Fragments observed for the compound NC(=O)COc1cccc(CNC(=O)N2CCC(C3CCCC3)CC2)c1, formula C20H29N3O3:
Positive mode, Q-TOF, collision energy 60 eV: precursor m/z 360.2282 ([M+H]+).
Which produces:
67.0551 6
69.0706 4
77.0395 11
79.0549 12
81.0705 18
91.0549 3
95.0862 21
107.0499 78
109.1017 7
154.1597 100
164.0710 10
